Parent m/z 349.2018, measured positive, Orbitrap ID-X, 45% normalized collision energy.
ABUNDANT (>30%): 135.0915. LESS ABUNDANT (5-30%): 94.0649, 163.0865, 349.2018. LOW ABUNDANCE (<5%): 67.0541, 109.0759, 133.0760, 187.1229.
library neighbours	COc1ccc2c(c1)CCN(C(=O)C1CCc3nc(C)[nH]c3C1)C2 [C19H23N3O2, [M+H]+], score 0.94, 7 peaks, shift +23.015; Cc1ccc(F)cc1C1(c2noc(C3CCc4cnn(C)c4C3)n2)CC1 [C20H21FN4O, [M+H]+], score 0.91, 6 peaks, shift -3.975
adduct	[M+H]+
formula	C21H24N4O
smiles	Cc1nc2c([nH]1)CC(C(=O)N1CCC(C#N)(c3ccccc3)CC1)CC2
